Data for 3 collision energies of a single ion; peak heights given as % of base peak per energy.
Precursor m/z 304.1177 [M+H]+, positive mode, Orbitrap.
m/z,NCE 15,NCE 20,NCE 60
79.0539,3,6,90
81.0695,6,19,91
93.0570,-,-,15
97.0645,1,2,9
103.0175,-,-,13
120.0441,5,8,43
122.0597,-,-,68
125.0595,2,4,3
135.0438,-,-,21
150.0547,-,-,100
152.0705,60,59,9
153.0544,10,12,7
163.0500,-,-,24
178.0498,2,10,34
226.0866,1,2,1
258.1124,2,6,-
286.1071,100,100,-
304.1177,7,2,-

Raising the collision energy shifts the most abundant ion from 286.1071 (C16H16NO4+) to 150.0547 (C8H8NO2+).
Question: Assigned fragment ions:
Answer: 286.1071 C16H16NO4+, 178.0498 C9H8NO3+, 153.0544 C8H9O3+, 152.0705 C8H10NO2+, 150.0547 C8H8NO2+, 135.0438 C8H7O2+, 122.0597 C7H8NO+, 120.0441 C7H6NO+
Question: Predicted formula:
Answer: C16H17NO5
Question: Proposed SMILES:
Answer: C1=CCC(C(=O)O)C(C(=O)Nc2ccc(C(=O)OC)cc2)C1
Question: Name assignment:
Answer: 6-{[4-(methoxycarbonyl)anilino]carbonyl}-3-cyclohexene-1-carboxylic acid
